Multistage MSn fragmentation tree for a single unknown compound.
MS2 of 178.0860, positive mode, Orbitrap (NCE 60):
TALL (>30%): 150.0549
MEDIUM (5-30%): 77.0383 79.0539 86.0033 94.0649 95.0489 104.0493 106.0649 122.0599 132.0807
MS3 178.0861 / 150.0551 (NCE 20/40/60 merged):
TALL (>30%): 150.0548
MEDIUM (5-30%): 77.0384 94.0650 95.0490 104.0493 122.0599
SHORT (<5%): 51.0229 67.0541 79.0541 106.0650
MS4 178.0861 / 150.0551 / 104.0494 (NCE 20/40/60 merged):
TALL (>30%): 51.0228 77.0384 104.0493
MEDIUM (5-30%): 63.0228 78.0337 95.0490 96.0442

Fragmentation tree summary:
C10H12NO2+, minus C2H4 gives C8H8NO2+, minus CH2O2 gives C7H6N+
Name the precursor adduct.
[M+H]+
Formula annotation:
C10H11NO2
Canonical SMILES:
O=C(O)c1ccc2c(c1)CCCN2
